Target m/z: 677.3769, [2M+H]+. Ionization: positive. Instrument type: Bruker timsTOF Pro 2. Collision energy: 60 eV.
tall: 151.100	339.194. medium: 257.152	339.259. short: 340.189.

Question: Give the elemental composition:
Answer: C18H22N6O
Question: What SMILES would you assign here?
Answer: Cc1nnc2n1CC(C(=O)NCCc1ccc3[nH]ccc3c1)N(C)C2
